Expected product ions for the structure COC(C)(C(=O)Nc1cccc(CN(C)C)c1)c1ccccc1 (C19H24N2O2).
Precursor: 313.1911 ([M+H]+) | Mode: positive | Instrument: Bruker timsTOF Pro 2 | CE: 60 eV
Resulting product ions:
77.039 15
91.055 15
103.055 29
115.055 10
130.066 19
135.081 34
152.063 14
165.070 61
177.070 12
178.078 41
180.082 15
191.080 13
192.082 46
193.089 100
206.097 17
207.104 17
208.100 18
220.076 35
221.083 22
CCS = 186.0
